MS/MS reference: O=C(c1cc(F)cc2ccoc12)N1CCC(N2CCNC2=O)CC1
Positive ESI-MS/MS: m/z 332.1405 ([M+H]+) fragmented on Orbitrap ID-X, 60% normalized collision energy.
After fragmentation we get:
msms <- data.frame(MZ = c(107.0287, 125.0393, 135.0237, 163.0186),
  rel_int = c(109, 34, 121, 1000),
  label = c("C7H4F+", NA, "C8H4FO+", "C9H4FO2+"))
